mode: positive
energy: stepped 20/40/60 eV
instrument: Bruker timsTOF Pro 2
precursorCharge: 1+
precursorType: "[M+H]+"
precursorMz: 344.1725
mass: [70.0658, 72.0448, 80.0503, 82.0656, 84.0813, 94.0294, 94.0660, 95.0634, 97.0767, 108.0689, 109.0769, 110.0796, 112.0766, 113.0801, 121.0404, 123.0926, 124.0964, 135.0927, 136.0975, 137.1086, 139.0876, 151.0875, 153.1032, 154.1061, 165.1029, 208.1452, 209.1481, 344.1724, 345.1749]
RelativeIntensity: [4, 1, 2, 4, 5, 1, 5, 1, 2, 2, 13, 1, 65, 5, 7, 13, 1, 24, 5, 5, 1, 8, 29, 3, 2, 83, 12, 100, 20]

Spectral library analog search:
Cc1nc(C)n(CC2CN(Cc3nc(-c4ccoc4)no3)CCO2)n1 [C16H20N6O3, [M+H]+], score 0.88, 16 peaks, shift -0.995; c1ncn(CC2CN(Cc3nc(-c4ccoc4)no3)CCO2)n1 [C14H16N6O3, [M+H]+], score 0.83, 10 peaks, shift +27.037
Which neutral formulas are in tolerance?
C17H21N5O3 (+2.3 ppm), C12H27FN3O5P (-5.9 ppm), C13H27ClFN3O4 (-6.4 ppm); 41 CHNOPSFCl formulas within 10 ppm
Predicted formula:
C17H21N5O3
What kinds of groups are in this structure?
tertiary amine; morpholine; furan; pyrazole
Propose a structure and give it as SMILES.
c1(-c2ccoc2)noc(CN2CCOC(Cn3nc(C)cc3C)C2)n1
